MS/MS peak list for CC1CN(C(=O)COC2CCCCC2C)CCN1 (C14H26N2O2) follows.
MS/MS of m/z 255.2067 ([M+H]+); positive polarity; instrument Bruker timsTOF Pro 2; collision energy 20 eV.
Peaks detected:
159.1128(100%)
97.1019(9%)
102.0562(8%)
142.0869(3%)
